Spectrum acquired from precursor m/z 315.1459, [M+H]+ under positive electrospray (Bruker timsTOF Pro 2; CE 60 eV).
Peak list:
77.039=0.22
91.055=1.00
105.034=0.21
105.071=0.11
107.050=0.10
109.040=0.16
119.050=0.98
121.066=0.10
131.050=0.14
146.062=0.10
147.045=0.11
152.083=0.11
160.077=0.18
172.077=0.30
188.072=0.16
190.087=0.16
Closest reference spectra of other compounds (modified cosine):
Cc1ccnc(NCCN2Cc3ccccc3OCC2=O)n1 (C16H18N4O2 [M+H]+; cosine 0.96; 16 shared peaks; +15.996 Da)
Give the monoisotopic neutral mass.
314.1379
Top-ranked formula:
C16H18N4O3
What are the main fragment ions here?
172.077 C11H10NO+, 119.050 C8H7O+, 105.034 C7H5O+, 91.055 C7H7+, 77.039 C6H5+
Substructure-indicative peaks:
91.055 = benzyl/tropylium, 77.039 = phenyl
Moieties:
lactam, methoxy, benzene ring, pyrimidine
Q: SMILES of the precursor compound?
COc1ccnc(NCCN2Cc3ccccc3OCC2=O)n1
Which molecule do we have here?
4-{2-[(4-methoxypyrimidin-2-yl)amino]ethyl}-2,3,4,5-tetrahydro-1,4-benzoxazepin-3-one
